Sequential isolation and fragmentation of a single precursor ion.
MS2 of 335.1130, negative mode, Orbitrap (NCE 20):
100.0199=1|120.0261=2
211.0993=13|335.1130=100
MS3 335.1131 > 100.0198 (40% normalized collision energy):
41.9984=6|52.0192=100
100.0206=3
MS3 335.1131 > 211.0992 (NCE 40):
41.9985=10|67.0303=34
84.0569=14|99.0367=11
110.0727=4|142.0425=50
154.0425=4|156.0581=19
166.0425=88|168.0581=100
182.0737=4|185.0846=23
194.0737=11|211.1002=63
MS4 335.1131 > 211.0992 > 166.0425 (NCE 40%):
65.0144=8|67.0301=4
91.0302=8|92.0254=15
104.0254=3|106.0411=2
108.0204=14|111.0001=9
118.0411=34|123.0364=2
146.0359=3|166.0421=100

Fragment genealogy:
C13H15F4N4O2- -(CH4F4O2)-> C12H11N4-
Question: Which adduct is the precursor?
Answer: [M-H]-
Question: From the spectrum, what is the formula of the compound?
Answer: C13H16F4N4O2
Question: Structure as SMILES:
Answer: Cc1nc(N2CCN(C(=O)CCC(F)(F)F)CC2)[nH]c(=O)c1F
